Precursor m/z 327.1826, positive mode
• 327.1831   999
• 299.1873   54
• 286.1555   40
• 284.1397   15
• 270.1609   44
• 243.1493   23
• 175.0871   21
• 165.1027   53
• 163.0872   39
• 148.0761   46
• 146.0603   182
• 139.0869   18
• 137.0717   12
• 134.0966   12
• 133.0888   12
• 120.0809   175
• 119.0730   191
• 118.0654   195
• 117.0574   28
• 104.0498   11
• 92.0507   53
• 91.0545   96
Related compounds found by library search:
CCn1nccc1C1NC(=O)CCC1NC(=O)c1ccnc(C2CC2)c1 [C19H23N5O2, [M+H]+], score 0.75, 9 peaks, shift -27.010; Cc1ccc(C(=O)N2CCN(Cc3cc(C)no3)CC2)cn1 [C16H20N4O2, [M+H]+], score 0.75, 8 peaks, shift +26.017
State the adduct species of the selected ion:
[M+H]+
Formula:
C18H22N4O2
What's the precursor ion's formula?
C18H23N4O2+
Can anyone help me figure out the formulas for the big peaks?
299.1873 C17H23N4O+, 165.1027 C9H13N2O+, 148.0761 C9H10NO+, 146.0603 C9H8NO+, 120.0809 C8H10N+, 119.0730 C8H9N+, 118.0654 C8H8N+, 92.0507 C6H6N+
Substructures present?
amide; pyridine; piperidine
SMILES:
Cc1nnc(C2CCCN(C(=O)c3ccnc(C4CC4)c3)C2C)o1
Which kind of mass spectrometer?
Bruker timsTOF Pro 2
Energy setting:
stepped 20/40/60 eV
CCS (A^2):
178.9
